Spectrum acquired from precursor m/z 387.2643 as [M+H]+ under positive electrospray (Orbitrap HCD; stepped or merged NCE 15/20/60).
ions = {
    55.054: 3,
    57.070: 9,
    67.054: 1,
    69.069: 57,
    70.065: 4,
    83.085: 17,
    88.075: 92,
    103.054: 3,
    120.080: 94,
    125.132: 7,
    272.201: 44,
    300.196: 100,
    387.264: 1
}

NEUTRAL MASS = 386.2569
FORMULA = C23H34N2O3
PRECURSOR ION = C23H35N2O3+
FRAGMENTS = 300.196 C19H26NO2+; 272.201 C18H26NO+; 125.132 C9H17+; 120.080 C8H10N+; 88.075 C4H10NO+; 83.085 C6H11+; 69.069 C5H9+; 57.070 C4H9+
NEUTRAL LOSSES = C4H9NO (morpholine) to 300.196
DIAGNOSTIC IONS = 120.080 = phenylalanine immonium; 57.070 = butyl cation
SMILES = C1CN(C(=O)C(Cc2ccccc2)NC(=O)C2CCC(C(C)C)CC2)CCO1
